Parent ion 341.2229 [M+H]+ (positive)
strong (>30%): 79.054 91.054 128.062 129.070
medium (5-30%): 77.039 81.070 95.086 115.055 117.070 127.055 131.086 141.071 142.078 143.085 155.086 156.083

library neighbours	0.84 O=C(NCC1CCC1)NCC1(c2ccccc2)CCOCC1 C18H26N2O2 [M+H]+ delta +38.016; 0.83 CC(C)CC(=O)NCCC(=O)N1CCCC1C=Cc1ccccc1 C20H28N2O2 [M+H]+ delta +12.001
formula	C21H28N2O2
fragments	129.070 C10H9+, 91.054 C7H7+, 79.054 C6H7+
diagnostic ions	91.054 = benzyl/tropylium, 77.039 = phenyl
groups	urea; benzene ring; pyrrolidine
smiles	C1(NC(=O)N2CC3CC(c4ccccc4)C3C2)CCOC12CCCC2
instrument	Bruker timsTOF Pro 2
collision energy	60 eV
ccs	189.5
